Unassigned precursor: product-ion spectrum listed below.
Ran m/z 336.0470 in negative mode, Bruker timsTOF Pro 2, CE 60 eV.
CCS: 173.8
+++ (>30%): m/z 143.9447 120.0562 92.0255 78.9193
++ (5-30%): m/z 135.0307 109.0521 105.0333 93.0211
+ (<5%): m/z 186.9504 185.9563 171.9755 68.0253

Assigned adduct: [M-H]-. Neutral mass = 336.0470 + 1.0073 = 337.0543 Da.
The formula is C13H16BrN5O (+1.3 ppm, RDBE 8).
Proposed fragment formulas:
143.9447 C4H3BrN-, loss of C9H12N4O
135.0307 C5H3N4O-, loss of C8H12BrN
120.0562 C6H6N3-, loss of C7H9BrN2O
109.0521 C4H5N4-, loss of C9H10BrNO
105.0333 C7H5O-, loss of C6H10BrN5
92.0255 C4H2N3-, loss of C9H13BrN2O
78.9193 Br-, loss of C13H15N5O; bromide
Bond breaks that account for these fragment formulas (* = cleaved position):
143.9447 *c1cc(Br)cn1*
120.0562 *C1(c2nnc[nH]2)CCC1
Verdict: CCn1cc(Br)cc1C(=O)NC1(c2nnc[nH]2)CCC1 (formula C13H16BrN5O).
